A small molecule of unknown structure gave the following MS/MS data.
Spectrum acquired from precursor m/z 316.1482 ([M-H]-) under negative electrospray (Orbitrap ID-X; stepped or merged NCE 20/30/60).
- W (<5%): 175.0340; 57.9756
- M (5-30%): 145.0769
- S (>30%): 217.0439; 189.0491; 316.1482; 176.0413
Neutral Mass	317.1562
Precursor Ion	C17H22N3OS-
Fragments	217.0439 C11H9N2OS-; 189.0491 C10H9N2S-; 176.0413 C9H8N2S-; 145.0769 C9H9N2-
Formula	C17H23N3OS
Rdbe	8
Groups	amide; thioether; benzene ring; imidazole
Smiles	Cc1cc2nc(SCC(=O)N3CCCCCC3)[nH]c2cc1C
